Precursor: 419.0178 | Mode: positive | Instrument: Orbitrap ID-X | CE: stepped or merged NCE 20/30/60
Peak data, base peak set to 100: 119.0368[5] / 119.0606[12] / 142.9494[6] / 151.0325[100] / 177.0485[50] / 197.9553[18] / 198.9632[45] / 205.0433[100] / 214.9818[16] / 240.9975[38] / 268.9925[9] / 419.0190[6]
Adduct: [M+H]+
Formula: C17H15BrN4O2S
Smiles: c1(C=NNC(=O)C(C)Sc2nc3ccccc3[nH]2)cc(Br)ccc1O
Name: KH7
